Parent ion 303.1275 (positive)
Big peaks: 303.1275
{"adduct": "[M+H]+", "candidate_formulas": "C15H24ClO2P (-0.1 ppm), C15H18N4OS (+0.3 ppm), C10H22O10 (-3.6 ppm), C12H25ClFO3P (-3.9 ppm), C13H25Cl2FO2 (-4.4 ppm); 19 CHNOPSFCl formulas within 5 ppm", "formula": "C15H18N4OS", "precursor_ion": "C15H19N4OS+", "instrument": "Orbitrap ID-X", "collision_energy": "NCE 20"}
